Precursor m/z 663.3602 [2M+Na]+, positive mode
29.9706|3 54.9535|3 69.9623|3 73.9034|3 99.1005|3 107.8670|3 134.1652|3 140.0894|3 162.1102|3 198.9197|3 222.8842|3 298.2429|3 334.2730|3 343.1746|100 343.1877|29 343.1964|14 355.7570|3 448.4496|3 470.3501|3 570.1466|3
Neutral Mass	320.1848
Formula	C16H24N4O3
Fragments	343.1746 C16H24N4NaO3+
Smiles	COCC1CC(O)CN1C(=O)NC1CCc2nc(C)ncc2C1
Name	(2S,4R)-4-hydroxy-2-(methoxymethyl)-N-(2-methyl-5,6,7,8-tetrahydroquinazolin-6-yl)pyrrolidine-1-carboxamide
Instrument	Bruker timsTOF Pro 2
Collision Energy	40 eV
Ccs	248.8
